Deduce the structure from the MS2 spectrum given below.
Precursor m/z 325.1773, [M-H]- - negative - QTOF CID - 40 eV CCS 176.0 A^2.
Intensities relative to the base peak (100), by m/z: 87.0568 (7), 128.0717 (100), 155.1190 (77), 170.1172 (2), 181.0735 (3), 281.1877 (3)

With [M-H]- as the ion type, we get M = 325.1773 + 1.0073 = 326.1846.
At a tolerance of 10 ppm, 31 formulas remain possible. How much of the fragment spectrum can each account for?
C9H26N8O3S -0.9 ppm, 99%
C16H26N2O5 +1.2 ppm, 100%
C14H28F2N2O2S +1.9 ppm, 100%
C14H23FN6O2 -6.4 ppm, 100%
C15H27N4O2P -7.9 ppm, 100%
Fragment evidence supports C16H26N2O5 and C14H23FN6O2 equally; accepted formula C16H26N2O5 at +1.2 ppm with RDBE 5.
Explained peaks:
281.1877 C15H25N2O3-, loss of carbon dioxide (CO2)
155.1190 C8H15N2O-, loss of C8H10O4
128.0717 C6H10NO2-, loss of C10H15NO3
87.0568 C3H7N2O-, loss of C13H18O4
Observed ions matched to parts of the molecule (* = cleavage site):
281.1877 *C1CCCN(C(=O)CN(C)C(=O)C2CCOC(C)C2)C1
155.1190 *C1CCCN(C(=O)CN(*)C)C1
128.0717 *N1CCCC(C(=O)O)C1
With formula C16H26N2O5, the structure that explains the spectrum is C(=O)(C1CCOC(C)C1)N(C)CC(=O)N1CCCC(C(=O)O)C1.
